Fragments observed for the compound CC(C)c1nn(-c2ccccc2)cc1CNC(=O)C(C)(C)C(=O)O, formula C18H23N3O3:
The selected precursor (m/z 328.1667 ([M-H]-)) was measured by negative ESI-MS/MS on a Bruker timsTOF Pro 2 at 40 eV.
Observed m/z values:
86.062 100; 284.177 48; 185.109 19; 143.062 7; 214.136 4; 116.050 3; 92.051 2; 268.146 2
CCS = 188.7
